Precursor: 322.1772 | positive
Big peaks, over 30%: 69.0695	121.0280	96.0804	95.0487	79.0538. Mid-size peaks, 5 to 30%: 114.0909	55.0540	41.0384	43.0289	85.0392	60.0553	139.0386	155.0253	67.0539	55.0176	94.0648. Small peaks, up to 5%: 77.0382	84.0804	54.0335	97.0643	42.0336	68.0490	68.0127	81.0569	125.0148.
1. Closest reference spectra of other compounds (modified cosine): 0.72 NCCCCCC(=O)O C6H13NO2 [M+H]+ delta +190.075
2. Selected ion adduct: [M+H]+
3. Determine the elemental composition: C16H23N3O4
4. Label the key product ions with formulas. 43.0289 CH3N2+; 42.0336 C2H4N+; 41.0384 C3H5+
5. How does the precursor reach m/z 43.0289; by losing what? C15H21NO4
6. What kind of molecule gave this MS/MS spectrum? Benzenoids > Benzene and substituted derivatives > Benzoic acids and derivatives
7. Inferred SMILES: CCOC(=O)c1ccc(OC(=O)CCCCCN=C(N)N)cc1
8. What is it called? gabexate
9. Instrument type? Orbitrap ID-X
10. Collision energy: NCE 60
